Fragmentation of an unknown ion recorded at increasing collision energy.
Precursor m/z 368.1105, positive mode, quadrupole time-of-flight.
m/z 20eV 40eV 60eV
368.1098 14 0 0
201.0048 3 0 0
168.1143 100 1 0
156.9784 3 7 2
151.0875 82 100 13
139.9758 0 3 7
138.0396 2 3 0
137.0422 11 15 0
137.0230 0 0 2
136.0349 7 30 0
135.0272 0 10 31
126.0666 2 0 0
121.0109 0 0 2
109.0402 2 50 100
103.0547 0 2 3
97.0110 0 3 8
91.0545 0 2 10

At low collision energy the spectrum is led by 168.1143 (C8H14N3O+); at high energy, 109.0402 (C5H5N2O+) takes over.
Question: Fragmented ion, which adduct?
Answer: [M+H]+
Question: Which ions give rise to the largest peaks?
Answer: 168.1143 C8H14N3O+, 151.0875 C8H11N2O+, 137.0422 C8H9S+, 136.0349 C8H8S+, 135.0272 C8H7S+, 109.0402 C5H5N2O+
Question: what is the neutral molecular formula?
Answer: C16H21N3O3S2
Question: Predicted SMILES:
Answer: Cc1cc(C(=O)NC2CC(C)S(=O)(=O)c3sccc32)nn1C(C)C
